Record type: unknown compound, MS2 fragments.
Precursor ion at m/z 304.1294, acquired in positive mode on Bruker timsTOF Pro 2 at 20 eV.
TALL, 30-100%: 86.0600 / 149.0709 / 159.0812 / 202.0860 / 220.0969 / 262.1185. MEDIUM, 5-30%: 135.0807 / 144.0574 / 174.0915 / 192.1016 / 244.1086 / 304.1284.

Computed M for [M+H]+: 304.1294 - 1.0073 = 303.1221
Taking C15H17N3O4 from the 37 candidates at 10 ppm (+0.7 ppm error, RDBE 9).
Subformula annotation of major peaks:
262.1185 C13H16N3O3+, loss of C2H2O
220.0969 C12H14NO3+, loss of C3H4N2O
202.0860 C12H12NO2+, loss of C3H6N2O2
192.1016 C11H14NO2+, loss of C4H4N2O2
159.0812 C11H11O+, loss of C4H7N3O3
135.0807 C9H11O+, loss of C6H7N3O3
86.0600 C4H8NO+, loss of C11H10N2O3
Substructures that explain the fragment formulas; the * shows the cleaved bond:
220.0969 *C(=O)N1CC(O)CC1c1cccc(OC)c1
202.0860 *C(=O)N1CC(*)CC1c1cccc(OC)c1
192.1016 *N1CC(O)CC1c1cccc(OC)c1
135.0807 *CC(*)c1cccc(OC)c1
Compound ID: 5-(3-methoxyphenyl)-1-(5-methyl-1,2,4-oxadiazole-3-carbonyl)pyrrolidin-3-ol; molecular formula C15H17N3O4; SMILES COc1cccc(C2CC(O)CN2C(=O)c2noc(C)n2)c1
